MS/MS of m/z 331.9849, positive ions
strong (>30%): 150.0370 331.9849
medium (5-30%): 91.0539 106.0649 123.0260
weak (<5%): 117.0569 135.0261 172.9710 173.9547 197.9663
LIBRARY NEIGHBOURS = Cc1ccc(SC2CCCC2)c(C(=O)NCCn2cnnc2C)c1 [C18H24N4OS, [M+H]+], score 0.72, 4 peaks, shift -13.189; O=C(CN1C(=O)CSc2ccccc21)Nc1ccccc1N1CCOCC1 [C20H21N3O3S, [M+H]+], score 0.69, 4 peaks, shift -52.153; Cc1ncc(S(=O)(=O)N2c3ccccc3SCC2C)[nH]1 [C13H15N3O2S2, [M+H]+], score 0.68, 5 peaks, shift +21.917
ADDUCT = [M+H]+
FORMULA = C14H10BrN3S
SMILES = Brc1ccc(Nc2nc(-c3ccccc3)cs2)nc1
NAME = 5-BROMO-N-(4-PHENYL-1,3-THIAZOL-2-YL)PYRIDIN-2-AMINE
INSTRUMENT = Orbitrap ID-X
COLLISION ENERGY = stepped or merged NCE 20/45/60
